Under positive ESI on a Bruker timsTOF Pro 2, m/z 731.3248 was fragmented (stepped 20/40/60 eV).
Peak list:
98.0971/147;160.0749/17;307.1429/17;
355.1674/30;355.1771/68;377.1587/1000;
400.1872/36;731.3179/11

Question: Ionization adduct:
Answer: [2M+Na]+
Question: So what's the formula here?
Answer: C19H22N4O3
Question: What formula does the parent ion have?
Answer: C38H44N8NaO6+
Question: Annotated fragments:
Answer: 377.1587 C19H22N4NaO3+; 98.0971 C6H12N+
Question: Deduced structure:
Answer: COc1ccc2[nH]cc(CC(=O)N3CCCCCC3c3ncon3)c2c1
Question: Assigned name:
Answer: 2-(5-methoxy-1H-indol-3-yl)-1-[2-(1,2,4-oxadiazol-3-yl)azepan-1-yl]ethan-1-one
